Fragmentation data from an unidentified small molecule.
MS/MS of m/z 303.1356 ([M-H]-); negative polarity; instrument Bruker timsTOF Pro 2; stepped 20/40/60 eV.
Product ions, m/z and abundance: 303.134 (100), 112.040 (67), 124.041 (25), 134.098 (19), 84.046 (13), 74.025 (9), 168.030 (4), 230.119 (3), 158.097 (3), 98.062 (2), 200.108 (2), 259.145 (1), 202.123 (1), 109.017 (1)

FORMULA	C16H20N2O4
SMILES	Cc1cc(C)c(N2CC(C(=O)NCC(=O)O)CC2=O)c(C)c1
